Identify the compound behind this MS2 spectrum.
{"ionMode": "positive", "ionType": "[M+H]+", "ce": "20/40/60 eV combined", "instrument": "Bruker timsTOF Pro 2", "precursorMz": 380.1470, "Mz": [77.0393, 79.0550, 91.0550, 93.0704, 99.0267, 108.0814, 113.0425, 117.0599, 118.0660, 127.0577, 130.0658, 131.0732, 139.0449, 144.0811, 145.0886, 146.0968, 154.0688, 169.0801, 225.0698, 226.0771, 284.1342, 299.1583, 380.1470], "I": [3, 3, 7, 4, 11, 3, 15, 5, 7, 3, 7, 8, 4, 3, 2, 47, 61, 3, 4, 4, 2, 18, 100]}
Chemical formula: C18H25N3O2S2. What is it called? N-[(4-tert-butyl-1,3-thiazol-2-yl)methyl]-1-methyl-1,2,3,4-tetrahydroquinoline-7-sulfonamide. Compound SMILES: CN1CCCc2ccc(S(=O)(=O)NCc3nc(C(C)(C)C)cs3)cc21.
